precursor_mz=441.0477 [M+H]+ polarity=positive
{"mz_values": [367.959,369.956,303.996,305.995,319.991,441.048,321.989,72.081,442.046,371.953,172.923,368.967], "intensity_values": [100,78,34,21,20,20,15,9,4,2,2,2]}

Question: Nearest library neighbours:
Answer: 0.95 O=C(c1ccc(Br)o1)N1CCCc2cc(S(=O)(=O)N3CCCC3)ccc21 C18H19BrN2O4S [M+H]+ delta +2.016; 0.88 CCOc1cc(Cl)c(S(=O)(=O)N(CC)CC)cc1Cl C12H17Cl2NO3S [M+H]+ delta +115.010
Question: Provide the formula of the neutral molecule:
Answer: C18H21BrN2O4S
Question: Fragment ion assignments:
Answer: 367.959 C14H11BrNO4S+, 303.996 C14H11BrNO2+, 72.081 C4H10N+
Question: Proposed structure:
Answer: CCN(CC)S(=O)(=O)c1ccc2c(c1)CCCN2C(=O)c1ccc(Br)o1
Question: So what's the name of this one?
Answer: 1-(5-bromofuran-2-carbonyl)-N,N-diethyl-1,2,3,4-tetrahydroquinoline-6-sulfonamide
Question: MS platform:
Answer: Bruker timsTOF Pro 2
Question: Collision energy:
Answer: 20 eV
Question: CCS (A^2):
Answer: 193.5
